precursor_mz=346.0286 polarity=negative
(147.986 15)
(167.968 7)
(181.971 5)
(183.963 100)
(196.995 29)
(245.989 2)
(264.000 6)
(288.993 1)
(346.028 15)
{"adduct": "[M-H]-", "formula": "C13H10ClN7OS", "fragments": "264.000 C11H7ClN3OS-, 183.963 C7H3ClNOS-, 167.968 C7H3ClNS-, 147.986 C7H2NOS-", "rdbe": "12", "smiles": "Cn1nnnc1Sc1ccc(Cl)cc1NC(=O)c1cnccn1", "instrument": "Bruker timsTOF Pro 2", "collision_energy": "20/40/60 eV combined", "ccs": "183.8"}
